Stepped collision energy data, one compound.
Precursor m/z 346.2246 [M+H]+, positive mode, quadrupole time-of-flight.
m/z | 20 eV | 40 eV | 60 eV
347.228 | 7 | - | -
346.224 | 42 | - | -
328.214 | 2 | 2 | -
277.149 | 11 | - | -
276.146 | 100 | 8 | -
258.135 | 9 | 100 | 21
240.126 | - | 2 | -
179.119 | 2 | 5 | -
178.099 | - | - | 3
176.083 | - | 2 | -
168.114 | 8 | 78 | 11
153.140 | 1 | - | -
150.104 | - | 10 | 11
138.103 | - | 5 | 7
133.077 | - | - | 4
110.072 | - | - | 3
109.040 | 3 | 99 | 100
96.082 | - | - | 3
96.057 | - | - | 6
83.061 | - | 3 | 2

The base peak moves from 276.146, C13H18N5O2+, at the lowest energy to 109.040, C5H5N2O+, at the highest.
Q: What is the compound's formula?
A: C18H27N5O2
Q: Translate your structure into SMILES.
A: CCC(CC)n1nc(C)cc1C(=O)Nc1cc(C2CCOCC2)[nH]n1
